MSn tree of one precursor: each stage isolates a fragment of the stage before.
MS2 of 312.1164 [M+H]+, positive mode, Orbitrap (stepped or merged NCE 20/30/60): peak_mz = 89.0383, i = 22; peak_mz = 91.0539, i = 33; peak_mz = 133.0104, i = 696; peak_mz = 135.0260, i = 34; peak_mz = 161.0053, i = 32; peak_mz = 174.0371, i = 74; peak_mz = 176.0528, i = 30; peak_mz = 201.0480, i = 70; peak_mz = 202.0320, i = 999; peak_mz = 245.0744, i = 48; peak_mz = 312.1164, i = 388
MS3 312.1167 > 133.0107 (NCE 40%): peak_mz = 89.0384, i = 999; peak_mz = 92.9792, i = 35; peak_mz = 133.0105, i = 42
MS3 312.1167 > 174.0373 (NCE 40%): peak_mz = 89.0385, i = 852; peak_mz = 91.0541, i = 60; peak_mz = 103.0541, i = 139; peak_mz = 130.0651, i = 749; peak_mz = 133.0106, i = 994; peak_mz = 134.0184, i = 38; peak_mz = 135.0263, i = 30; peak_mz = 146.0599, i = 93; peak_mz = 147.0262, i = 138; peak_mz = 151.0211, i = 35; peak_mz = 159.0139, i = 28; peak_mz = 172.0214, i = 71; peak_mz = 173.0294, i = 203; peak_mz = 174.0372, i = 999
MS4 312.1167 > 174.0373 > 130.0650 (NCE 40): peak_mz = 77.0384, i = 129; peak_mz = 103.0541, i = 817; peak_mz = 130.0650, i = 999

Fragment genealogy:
C17H18N3OS+ -(C7H10N2O)-> C10H8NS+ -(CS)-> C9H8N+
formula	C17H17N3OS
smiles	Cc1nc(-c2ccccc2)c(C(=O)NCCn2cccc2)s1
name	2-methyl-4-phenyl-N-[2-(1H-pyrrol-1-yl)ethyl]-1,3-thiazole-5-carboxamide
